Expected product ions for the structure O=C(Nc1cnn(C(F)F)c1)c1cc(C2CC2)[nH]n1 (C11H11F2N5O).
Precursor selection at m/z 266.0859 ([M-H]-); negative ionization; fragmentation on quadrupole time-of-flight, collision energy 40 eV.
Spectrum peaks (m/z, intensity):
64.0086 / 2%; 65.0154 / 35%; 85.0206 / 4%; 90.0088 / 2%; 92.0263 / 100%; 107.0620 / 34%; 112.0312 / 17%; 133.0278 / 5%; 133.0310 / 5%; 158.0227 / 5%; 158.0257 / 4%; 172.0507 / 4%; 199.0638 / 18%
CCS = 160.3
